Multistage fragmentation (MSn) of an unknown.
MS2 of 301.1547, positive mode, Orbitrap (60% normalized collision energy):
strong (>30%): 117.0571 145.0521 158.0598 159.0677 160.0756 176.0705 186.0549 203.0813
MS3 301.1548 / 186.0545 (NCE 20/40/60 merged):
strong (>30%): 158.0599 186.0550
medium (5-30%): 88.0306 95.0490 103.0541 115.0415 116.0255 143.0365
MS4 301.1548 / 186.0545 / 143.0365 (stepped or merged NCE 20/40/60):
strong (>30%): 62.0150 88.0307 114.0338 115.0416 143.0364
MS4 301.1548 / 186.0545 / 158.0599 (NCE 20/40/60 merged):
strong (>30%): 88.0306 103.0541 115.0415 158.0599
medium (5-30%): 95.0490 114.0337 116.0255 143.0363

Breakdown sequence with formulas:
C17H21N2O3+, minus C6H13NO gives C11H8NO2+, minus C2H3O gives C9H5NO+
C17H21N2O3+, minus C6H13NO gives C11H8NO2+, minus CO gives C10H8NO+
{"adduct": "[M+H]+", "formula": "C17H20N2O3", "smiles": "COc1ccc2nccc(C(=O)NCC3CCOCC3)c2c1"}
